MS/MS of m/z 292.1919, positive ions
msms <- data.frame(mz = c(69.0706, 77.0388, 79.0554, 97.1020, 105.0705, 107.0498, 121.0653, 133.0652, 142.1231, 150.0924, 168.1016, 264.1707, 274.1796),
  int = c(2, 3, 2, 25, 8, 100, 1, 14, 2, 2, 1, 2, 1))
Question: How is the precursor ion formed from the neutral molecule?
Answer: [M+H]+
Question: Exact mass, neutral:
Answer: 291.1834
Question: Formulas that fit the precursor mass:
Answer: C17H25NO3 (+4.1 ppm), C12H26ClN5O (+7.0 ppm), C10H22FN7O2 (+9.3 ppm); 10 CHNOPSFCl formulas within 10 ppm
Question: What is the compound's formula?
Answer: C17H25NO3
Question: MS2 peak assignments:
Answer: 133.0652 C9H9O+, 107.0498 C7H7O+, 105.0705 C8H9+, 97.1020 C7H13+, 77.0388 C6H5+
Question: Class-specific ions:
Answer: 107.0498 = hydroxybenzyl, 77.0388 = phenyl
Question: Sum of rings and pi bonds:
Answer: 6
Question: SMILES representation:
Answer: O=C(NC(CO)Cc1ccc(O)cc1)C1CCCCCC1
Question: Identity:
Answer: N-[(2S)-1-hydroxy-3-(4-hydroxyphenyl)propan-2-yl]cycloheptanecarboxamide
Question: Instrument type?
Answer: Bruker timsTOF Pro 2
Question: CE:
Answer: 40 eV
